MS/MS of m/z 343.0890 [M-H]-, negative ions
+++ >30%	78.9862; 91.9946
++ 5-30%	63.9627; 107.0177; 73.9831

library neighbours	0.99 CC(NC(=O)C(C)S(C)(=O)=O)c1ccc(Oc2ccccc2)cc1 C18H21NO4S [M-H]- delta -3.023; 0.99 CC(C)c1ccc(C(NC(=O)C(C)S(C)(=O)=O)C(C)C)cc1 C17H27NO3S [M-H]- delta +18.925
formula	C15H21ClN2O3S
smiles	CC(C(=O)NC1CCCN(c2ccccc2Cl)C1)S(C)(=O)=O
instrument	Bruker timsTOF Pro 2
collision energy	60 eV
ccs	181.3
